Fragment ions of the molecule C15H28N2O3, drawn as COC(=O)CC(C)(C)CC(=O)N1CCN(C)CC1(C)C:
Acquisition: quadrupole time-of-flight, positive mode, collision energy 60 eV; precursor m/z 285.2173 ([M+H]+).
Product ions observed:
73.0659; 100% "C4H9O+" / 86.0968; 63% "C5H12N+" / 87.0812; 62% "C5H11O+" / 83.0501; 51% "C5H7O+" / 112.1130; 40% "C7H14N+" / 129.1387; 20% "C7H17N2+" / 97.0887; 15% "C6H11N+" / 97.0664; 14% "C6H9O+" /
82.0660; 14% "C5H8N+" / 96.0813; 11% "C6H10N+" / 86.0611; 10% "C4H8NO+" / 69.0705; 9% "C5H9+" / 84.0798; 4% "C5H10N+" / 129.0920; 3% "C7H13O2+"
CCS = 162.3
